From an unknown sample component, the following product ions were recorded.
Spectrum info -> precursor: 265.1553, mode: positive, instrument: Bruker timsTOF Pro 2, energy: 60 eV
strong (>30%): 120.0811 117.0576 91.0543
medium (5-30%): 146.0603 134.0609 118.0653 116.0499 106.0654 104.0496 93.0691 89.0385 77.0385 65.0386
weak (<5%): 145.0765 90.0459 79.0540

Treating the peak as [M+H]+ leaves a neutral of 265.1553 - 1.0073 = 264.1480 Da.
There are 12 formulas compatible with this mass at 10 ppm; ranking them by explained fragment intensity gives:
C14H20N2O3 +2.4 ppm, 97%
C12H17FN6 -7.0 ppm, 90%
C7H17FN8O2 +8.2 ppm, 48%
Only C14H20N2O3 explains m/z 134.0609, assigning it to C8H8NO+; C12H17FN6 does not.
Fragment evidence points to C14H20N2O3; deviation +2.4 ppm, 6 rings plus double bonds.
My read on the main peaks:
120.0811 C8H10N+, loss of C6H11NO3
118.0653 C8H8N+, loss of C6H13NO3
117.0576 C8H7N+, loss of C6H14NO3
106.0654 C7H8N+, loss of C7H13NO3
91.0543 C7H7+, loss of C7H14N2O3
Assign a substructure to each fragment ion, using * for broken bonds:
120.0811 *CNc1ccc(*)cc1C
118.0653 *CNc1ccc(*)cc1C
117.0576 *CNc1ccc(*)cc1C
106.0654 *Nc1ccc(*)cc1C
We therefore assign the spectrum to COC(=O)CNc1ccc(C(=O)NC(C)C)cc1C, a compound of formula C14H20N2O3.
